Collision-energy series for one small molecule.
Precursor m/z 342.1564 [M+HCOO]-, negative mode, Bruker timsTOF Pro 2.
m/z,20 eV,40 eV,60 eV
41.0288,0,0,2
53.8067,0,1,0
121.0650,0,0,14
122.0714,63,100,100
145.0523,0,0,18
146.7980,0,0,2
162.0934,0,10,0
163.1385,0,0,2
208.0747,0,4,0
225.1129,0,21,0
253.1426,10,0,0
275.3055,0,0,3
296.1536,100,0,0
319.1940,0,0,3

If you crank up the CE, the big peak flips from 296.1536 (C16H18N5O-) to 122.0714 (C6H8N3-).
FRAGMENTS	296.1536 C16H18N5O-, 225.1129 C13H13N4-, 162.0934 C10H12NO-, 122.0714 C6H8N3-, 121.0650 C8H9O-
FORMULA	C16H19N5O
SMILES	NC(=O)C(c1ccccc1)N1CCn2c(nnc2C2CC2)C1
